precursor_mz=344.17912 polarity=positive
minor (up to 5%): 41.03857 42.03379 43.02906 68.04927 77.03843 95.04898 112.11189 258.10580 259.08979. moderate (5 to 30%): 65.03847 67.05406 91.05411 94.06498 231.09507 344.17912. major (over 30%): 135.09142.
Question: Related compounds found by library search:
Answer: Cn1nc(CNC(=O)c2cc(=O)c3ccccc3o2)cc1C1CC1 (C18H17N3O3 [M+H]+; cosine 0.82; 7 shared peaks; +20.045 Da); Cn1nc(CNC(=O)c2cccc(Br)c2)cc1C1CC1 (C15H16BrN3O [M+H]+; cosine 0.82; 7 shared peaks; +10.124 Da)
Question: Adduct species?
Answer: [M+H]+
Question: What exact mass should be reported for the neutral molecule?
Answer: 343.1718
Question: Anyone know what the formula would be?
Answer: C19H25N3OS
Question: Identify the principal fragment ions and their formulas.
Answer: 135.09142 C8H11N2+; 94.06498 C6H8N+; 77.03843 C6H5+; 67.05406 C5H7+; 65.03847 C5H5+
Question: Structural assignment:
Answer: Cn1nc(CN(C(=O)Cc2cccs2)C2CCCC2)cc1C1CC1
Question: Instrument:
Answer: Orbitrap ID-X, MSn scans merged into one pseudo-MS2
Question: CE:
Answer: merged NCE 20/30/40/60
